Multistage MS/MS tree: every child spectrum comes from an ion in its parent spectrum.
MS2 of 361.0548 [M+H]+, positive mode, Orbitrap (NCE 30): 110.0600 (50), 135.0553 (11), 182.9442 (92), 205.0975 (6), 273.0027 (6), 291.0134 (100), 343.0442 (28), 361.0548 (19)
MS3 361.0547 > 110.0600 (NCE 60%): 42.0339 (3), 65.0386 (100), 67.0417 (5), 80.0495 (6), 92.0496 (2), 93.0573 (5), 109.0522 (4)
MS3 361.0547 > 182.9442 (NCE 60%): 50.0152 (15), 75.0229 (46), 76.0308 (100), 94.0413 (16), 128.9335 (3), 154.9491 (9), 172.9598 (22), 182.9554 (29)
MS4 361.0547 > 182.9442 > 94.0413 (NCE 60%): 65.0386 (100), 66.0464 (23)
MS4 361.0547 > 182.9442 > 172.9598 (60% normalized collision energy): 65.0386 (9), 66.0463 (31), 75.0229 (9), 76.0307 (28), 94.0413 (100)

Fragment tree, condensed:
C17H18BrN2O2+ -(C10H14N2O)-> C7H4BrO+
- Elemental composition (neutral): C17H17BrN2O2
- SMILES: CCCC(=O)Nc1cccc(NC(=O)c2ccccc2Br)c1
